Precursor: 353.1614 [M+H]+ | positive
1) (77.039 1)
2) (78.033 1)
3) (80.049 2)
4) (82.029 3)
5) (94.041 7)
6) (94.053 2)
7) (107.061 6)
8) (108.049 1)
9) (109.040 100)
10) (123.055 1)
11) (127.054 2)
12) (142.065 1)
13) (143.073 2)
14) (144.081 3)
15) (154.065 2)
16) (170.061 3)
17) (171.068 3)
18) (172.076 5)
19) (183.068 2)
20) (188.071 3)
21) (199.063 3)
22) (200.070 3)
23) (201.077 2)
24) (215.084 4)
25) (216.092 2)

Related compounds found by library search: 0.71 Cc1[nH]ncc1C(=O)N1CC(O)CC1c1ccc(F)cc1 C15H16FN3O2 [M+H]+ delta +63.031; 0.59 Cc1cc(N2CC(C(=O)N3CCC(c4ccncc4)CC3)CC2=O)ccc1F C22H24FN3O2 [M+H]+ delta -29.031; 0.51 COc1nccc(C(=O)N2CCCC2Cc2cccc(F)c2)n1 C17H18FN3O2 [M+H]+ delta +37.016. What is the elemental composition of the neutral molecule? C19H20N4O3. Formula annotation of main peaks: 172.076 C11H10NO+; 109.040 C5H5N2O+; 107.061 C6H7N2+; 94.041 C4H4N3+. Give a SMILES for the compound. CCOc1ccc(Oc2cc(CNC(=O)c3cnn(C)c3)ccn2)cc1. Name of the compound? N-{[2-(4-ethoxyphenoxy)pyridin-4-yl]methyl}-1-methyl-1H-pyrazole-4-carboxamide. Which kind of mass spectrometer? Bruker timsTOF Pro 2. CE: 60 eV. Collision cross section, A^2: 188.7.
